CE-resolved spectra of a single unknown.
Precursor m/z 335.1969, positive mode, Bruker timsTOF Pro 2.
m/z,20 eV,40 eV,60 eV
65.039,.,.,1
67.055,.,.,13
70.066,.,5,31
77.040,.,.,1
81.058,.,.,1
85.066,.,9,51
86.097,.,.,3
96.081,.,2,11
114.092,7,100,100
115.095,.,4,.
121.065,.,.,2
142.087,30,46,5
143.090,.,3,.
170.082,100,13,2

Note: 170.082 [C8H12NO3+] is the top peak at low CE, replaced by 114.092 [C6H12NO+] once the energy is high.
- Ion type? [M+H]+
- Propose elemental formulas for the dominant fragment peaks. 170.082 C8H12NO3+, 142.087 C7H12NO2+, 114.092 C6H12NO+, 96.081 C6H10N+, 85.066 C5H9O+, 70.066 C4H8N+, 67.055 C5H7+
- State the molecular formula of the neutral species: C18H26N2O4
- Which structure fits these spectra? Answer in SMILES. CCOc1cccc(CCNC(=O)CN2CCCCC(O)C2=O)c1
